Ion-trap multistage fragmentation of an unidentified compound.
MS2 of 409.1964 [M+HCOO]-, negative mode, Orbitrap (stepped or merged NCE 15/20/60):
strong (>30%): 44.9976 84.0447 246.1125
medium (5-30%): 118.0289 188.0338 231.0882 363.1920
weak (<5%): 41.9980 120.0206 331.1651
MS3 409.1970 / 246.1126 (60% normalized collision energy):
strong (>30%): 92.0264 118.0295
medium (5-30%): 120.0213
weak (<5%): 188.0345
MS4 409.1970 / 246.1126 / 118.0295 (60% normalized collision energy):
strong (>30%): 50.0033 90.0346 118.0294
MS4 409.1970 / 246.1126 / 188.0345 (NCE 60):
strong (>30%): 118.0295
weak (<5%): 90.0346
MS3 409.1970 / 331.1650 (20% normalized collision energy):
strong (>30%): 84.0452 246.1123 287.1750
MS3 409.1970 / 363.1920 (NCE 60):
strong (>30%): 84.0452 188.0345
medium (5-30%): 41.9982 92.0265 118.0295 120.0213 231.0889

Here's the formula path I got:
C20H29N2O7-, minus C6H13NO4 gives C14H16NO3-, minus C7H12O2 gives C7H4NO-
C20H29N2O7-, minus C6H13NO4 gives C14H16NO3-, minus C4H10 gives C10H6NO3-
C20H29N2O7-, minus C2H6O3 gives C18H23N2O4-
C20H29N2O7-, minus CH2O2 gives C19H27N2O5-
1. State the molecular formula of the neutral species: C19H28N2O5
2. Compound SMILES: COC(=O)CCCNC(=O)C(CC(C)C)NC(=O)c1ccc(OC)cc1
